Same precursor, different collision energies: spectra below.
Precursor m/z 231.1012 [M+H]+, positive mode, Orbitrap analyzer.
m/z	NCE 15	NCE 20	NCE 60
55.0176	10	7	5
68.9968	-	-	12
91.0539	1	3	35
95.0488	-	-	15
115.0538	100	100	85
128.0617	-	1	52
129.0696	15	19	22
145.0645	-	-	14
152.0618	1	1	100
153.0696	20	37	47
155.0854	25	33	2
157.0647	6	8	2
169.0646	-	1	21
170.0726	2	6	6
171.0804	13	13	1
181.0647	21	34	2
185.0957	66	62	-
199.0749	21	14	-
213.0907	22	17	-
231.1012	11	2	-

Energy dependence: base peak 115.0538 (C9H7+) at low CE -> 152.0618 (C12H8+) at high CE.
- Molecular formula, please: C14H14O3
- Class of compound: Kavalactones
- Biosynthetic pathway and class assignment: Shikimates and Phenylpropanoids; Styrylpyrones
- Which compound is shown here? Kawain
- Which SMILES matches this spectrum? COC1=CC(=O)OC(C=Cc2ccccc2)C1
